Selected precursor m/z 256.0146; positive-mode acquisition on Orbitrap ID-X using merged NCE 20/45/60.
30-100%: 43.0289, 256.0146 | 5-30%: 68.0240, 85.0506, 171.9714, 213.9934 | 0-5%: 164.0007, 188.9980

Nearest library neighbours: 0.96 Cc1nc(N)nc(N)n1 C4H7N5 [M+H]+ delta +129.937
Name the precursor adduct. [M+H]+
Formula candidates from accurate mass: C9H6ClF4NO (-0.3 ppm), C9H7Cl2N5 (-2.1 ppm), C12H5ClF3N (+4.2 ppm); 13 CHNOPSFCl formulas within 5 ppm
Candidate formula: C9H7Cl2N5
Anyone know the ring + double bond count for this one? 8
What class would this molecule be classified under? Halobenzenes
Compound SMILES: c1(N)nc(N)nc(-c2cc(Cl)ccc2Cl)n1
State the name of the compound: Irsogladine
